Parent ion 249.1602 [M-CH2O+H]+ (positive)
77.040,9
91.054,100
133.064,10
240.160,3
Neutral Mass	278.1630
Formula	C15H22N2O3
Groups	amide, tertiary amine, benzene ring, morpholine
Smiles	Cc1ccccc1OCCN1CCOC(C)C1C(N)=O
Name	(2R,3S)-2-methyl-4-[2-(2-methylphenoxy)ethyl]morpholine-3-carboxamide
Instrument	Bruker timsTOF Pro 2
Collision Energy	60 eV
Ccs	158.9
